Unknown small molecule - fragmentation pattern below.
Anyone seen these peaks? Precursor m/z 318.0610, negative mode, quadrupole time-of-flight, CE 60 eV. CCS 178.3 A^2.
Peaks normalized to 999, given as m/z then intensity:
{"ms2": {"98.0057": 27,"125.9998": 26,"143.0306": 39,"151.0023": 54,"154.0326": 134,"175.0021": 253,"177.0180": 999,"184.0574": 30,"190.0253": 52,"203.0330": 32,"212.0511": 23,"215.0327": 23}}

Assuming [M-H]-, what neutral mass results? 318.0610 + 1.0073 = 319.0683 Da.
Taking C16H14FNO3S from the 68 candidates at 10 ppm (+1.4 ppm error, RDBE 10).
Breaking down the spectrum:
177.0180 C10H6FS-, loss of C6H7NO3
175.0021 C10H4FS-, loss of C6H9NO3
154.0326 C7H8NOS-, loss of C9H5FO2
Substructure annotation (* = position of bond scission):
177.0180 *c1ccc(-c2cccc(F)c2)s1
175.0021 *c1ccc(-c2cccc(F)c2)s1
Pretty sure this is 1-[5-(3-fluorophenyl)thiophene-2-carbonyl]pyrrolidine-2-carboxylic acid, C16H14FNO3S, SMILES c1(-c2cccc(F)c2)ccc(C(=O)N2CCCC2C(=O)O)s1.
Record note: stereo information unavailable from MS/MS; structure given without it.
